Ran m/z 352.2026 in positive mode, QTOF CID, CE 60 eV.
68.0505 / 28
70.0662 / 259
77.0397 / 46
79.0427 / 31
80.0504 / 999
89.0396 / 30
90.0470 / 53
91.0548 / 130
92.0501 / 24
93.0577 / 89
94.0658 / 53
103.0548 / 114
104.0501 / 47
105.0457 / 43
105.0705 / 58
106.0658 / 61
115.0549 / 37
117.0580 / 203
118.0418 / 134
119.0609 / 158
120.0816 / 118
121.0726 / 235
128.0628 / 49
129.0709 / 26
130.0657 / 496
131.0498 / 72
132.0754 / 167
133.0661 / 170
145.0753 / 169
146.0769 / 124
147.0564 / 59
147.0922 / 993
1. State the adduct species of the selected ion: [M+H]+
2. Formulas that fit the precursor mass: C15H31Cl2N5 (-0.9 ppm), C18H26FN3O3 (-1.4 ppm), C21H25N3O2 (+1.8 ppm), C16H25F4N3O (+5.5 ppm); 33 CHNOPSFCl formulas within 10 ppm
3. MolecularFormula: C21H25N3O2
4. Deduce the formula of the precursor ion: C21H26N3O2+
5. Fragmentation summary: 147.0922 C9H11N2+; 130.0657 C9H8N+; 80.0504 C5H6N+
6. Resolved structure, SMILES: COc1cccc(C2(CNC(=O)N3CCCC3c3ccncc3)CC2)c1
